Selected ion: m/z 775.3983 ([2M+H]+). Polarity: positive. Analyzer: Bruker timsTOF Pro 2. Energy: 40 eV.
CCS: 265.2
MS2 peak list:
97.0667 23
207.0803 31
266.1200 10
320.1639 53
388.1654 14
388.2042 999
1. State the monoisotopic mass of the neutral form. 387.1958
2. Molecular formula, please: C21H26FN3O3
3. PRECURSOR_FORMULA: C42H53F2N6O6+
4. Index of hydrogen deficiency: 10
5. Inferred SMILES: C(C1CC(O)C(NC(=O)c2ccc(F)c(COCC3CC3)c2)C1)n1ccnc1
